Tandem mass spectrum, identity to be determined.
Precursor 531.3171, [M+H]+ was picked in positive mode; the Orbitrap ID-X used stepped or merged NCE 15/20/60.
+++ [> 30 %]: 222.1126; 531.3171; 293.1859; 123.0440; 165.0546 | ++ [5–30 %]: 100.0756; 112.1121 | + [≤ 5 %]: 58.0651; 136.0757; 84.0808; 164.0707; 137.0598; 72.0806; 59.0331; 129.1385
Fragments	293.1859 C16H25N2O3+; 222.1126 C12H16NO3+; 123.0440 C7H7O2+
Formula	C28H42N4O6
Rdbe	10
Class	Benzenoids / Phenols
Smiles	O=C(CCc1ccc(O)c(O)c1)NCCCNCCCCNCCCNC(=O)CCc1ccc(O)c(O)c1
Name	Kukoamine A
